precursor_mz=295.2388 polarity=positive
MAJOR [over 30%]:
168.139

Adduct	[M+H]+
Formula	C17H30N2O2
Fragments	168.139 C10H18NO+
Smiles	CC(C(=O)NC1CCCCC1)N1CCC2(CCOCC2)C1
Name	N-cyclohexyl-2-{8-oxa-2-azaspiro[4.5]decan-2-yl}propanamide
Instrument	Bruker timsTOF Pro 2
Collision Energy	40 eV
Ccs	179.4
